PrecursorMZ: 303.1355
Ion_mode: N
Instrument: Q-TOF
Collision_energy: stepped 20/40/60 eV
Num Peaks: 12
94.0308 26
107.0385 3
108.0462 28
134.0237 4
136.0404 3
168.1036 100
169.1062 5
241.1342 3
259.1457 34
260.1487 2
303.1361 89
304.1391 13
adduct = [M-H]-
neutral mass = 304.1423
precursor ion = C16H19N2O4-
fragments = 259.1457 C15H19N2O2-; 241.1342 C15H17N2O-; 168.1036 C9H14NO2-; 134.0237 C7H4NO2-; 108.0462 C6H6NO-; 94.0308 C5H4NO-
neutral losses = CO2 (carbon dioxide) to 259.1457
formula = C16H20N2O4
rdbe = 8
groups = carboxylic acid, amide, pyridine, pyrrolidine
smiles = O=C(O)C1CC2CCCCC2N1C(=O)Cn1ccccc1=O
